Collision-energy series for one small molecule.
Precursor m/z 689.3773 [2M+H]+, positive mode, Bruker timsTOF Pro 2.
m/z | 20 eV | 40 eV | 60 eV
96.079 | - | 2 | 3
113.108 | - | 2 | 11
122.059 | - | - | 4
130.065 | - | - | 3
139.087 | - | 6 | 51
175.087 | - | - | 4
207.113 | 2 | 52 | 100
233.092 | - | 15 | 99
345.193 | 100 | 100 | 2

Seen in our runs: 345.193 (C18H25N4O3+) tops the low-energy scan, 207.113 (C11H15N2O2+) tops the high-energy scan.
Peak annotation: 345.193 C18H25N4O3+, 233.092 C12H13N2O3+, 207.113 C11H15N2O2+, 139.087 C7H11N2O+, 113.108 C6H13N2+
Assigned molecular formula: C18H24N4O3
Proposed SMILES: COC(=O)c1ccc(CNC(=O)NCC23CC(CN2)C3)nc1C1CC1
